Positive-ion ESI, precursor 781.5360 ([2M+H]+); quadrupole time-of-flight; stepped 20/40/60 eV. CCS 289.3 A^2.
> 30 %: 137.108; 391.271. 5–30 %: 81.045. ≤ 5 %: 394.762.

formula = C21H34N4O3
fragments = 391.271 C21H35N4O3+; 137.108 C8H13N2+; 81.045 C4H5N2+
smiles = CC(C)(C)n1cc(CN2CCN(C(=O)CC3CCC(C(=O)O)CC3)CC2)cn1
name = 4-(2-{4-[(1-tert-butyl-1H-pyrazol-4-yl)methyl]piperazin-1-yl}-2-oxoethyl)cyclohexane-1-carboxylic acid
